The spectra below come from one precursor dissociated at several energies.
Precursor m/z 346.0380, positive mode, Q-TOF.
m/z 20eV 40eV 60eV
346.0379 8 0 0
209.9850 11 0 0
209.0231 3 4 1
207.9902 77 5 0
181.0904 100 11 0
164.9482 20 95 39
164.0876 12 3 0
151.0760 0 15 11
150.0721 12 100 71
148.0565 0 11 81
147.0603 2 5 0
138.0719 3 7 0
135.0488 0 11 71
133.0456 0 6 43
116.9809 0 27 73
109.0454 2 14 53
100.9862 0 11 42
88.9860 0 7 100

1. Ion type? [M+H]+
2. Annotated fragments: 207.9902 C6H7FNO2S2+, 164.0876 C10H11FN+
3. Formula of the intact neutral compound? C14H13F2NO3S2
4. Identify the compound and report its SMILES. O=S(=O)(c1sccc1F)N1CCOCC1c1cccc(F)c1
